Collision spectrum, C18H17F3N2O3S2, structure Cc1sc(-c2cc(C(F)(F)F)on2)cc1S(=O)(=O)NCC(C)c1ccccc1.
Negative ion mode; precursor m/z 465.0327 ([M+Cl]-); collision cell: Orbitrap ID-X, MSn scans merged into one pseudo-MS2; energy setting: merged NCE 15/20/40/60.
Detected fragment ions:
[64.9700, 3][HO2S-]  [65.9984, 56][C3NO-]  [68.9957, 18][CF3-]  [132.0817, 4][C9H10N-]  [136.0013, 100][C4HF3NO-]  [429.0560, 19][C18H16F3N2O3S2-]
